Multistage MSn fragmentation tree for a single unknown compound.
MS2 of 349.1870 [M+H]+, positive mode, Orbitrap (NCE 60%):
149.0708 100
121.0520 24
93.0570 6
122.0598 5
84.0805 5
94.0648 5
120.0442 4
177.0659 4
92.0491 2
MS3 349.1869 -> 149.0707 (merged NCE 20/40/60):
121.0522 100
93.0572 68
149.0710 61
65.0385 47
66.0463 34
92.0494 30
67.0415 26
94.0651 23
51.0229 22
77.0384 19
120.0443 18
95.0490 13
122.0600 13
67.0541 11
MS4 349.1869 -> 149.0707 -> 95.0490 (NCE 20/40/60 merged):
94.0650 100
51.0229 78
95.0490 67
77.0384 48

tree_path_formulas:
C17H25N4O4+ -(C9H16N2O3)-> C8H9N2O+ -(C2H2N2)-> C6H7O+
{"formula": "C17H24N4O4", "smiles": "CCOC(=O)N1CCC(NC(=O)Cn2nc(C3CC3)ccc2=O)CC1"}
